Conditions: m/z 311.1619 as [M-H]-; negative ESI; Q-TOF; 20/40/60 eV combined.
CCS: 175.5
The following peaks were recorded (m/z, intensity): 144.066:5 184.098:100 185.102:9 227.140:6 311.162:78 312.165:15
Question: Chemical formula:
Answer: C15H24N2O5
Question: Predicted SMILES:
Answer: O=C(O)CC1CN(C(=O)CN2CCCCCCC2=O)CCO1
Question: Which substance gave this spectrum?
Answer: 2-{4-[2-(2-oxoazocan-1-yl)acetyl]morpholin-2-yl}acetic acid
